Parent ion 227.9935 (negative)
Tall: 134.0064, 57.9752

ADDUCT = [M-H]-
FORMULA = C9H5F2NO2S
SMILES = O=C(O)C(F)(F)c1nc2ccccc2s1
INSTRUMENT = Orbitrap ID-X
COLLISION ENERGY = 60% (normalized)
